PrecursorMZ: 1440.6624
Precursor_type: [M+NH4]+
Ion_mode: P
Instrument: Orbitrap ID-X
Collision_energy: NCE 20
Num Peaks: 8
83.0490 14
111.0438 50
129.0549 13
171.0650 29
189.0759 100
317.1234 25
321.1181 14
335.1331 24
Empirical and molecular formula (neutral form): C66H102O33
Q: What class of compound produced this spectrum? Prenol lipids / Terpene glycosides
Putative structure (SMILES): CC(=O)OC1C(C)OC(OC(=O)C23CCC(C)(C)CC2C2=CCC4C5(C)CCC(OC6OC(C(=O)O)C(O)C(O)C6OC6OC(CO)C(O)C(O)C6O)C(C)(C=O)C5CCC4(C)C2(C)CC3O)C(OC2OC(C)C(OC3OCC(O)C(O)C3O)C(O)C2O)C1OC1OC(CO)C(O)C1O
